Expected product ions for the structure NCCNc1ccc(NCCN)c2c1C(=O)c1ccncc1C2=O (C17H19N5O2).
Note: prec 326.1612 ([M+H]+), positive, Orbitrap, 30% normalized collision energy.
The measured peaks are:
mass/charge = 266.0934; 292.1094; 158.0840; 44.0495; 252.0775; 283.1203; 264.0777; 274.0986; 297.1357; 326.1617; 249.0675; 61.0759; 240.0776; 309.1350; 280.1089
INTENSITY = 100; 68; 38; 29; 29; 29; 15; 14; 6; 5; 4; 3; 3; 3; 3
label = C15H12N3O2+; C17H14N3O2+; C10H10N2+; C2H6N+; C14H10N3O2+; C15H15N4O2+; C15H10N3O2+; C17H12N3O+; C16H17N4O2+; C17H20N5O2+; C15H9N2O2+; C2H9N2+; C13H10N3O2+; C17H17N4O2+; C16H14N3O2+
